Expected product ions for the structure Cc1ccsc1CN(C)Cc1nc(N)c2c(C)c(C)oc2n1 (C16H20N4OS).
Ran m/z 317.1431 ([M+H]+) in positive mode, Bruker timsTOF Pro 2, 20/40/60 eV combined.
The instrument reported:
m/z 77.039/4, 111.027/100 (C6H7S+), 176.083/11 (C9H10N3O+), 205.109/18 (C10H13N4O+), 207.125/12 (C10H15N4O+), 219.125/12 (C11H15N4O+), 317.144/11 (C16H21N4OS+)
Collision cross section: 175.6
